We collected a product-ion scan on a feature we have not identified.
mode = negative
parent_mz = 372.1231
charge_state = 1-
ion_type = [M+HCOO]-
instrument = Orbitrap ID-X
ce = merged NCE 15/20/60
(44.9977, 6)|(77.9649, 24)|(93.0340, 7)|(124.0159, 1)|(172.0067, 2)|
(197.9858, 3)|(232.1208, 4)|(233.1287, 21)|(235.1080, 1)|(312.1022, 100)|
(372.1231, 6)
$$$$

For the [M+HCOO]- case the neutral comes to 372.1231 - 44.9982 = 327.1249 Da.
5 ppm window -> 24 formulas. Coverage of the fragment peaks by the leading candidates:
C14H21N3O4S -1.2 ppm, 100%
C9H22ClN7O2S +1.5 ppm, 98%
C15H22FN3S2 +3.0 ppm, 95%
C11H22FN3O5S -4.7 ppm, 98%
C7H18F5N7S -4.8 ppm, 91%
Looks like C14H21N3O4S is the answer: fragments fit, -1.2 ppm, RDBE 6.
Fragment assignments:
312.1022 C13H18N3O4S-, loss of C2H4O2
233.1287 C13H17N2O2-, loss of C2H5NO4S
93.0340 C6H5O-, loss of C9H17N3O5S
77.9649 NO2S-, loss of C15H22N2O4
Matched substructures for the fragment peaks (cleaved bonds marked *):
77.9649 *S(N)(=O)=O
Final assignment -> 5-(aminosulfonyl)-2-methoxy-N-(1-methyl-4-piperidinyl)benzamide, C14H21N3O4S, COc1ccc(S(N)(=O)=O)cc1C(=O)NC1CCN(C)CC1
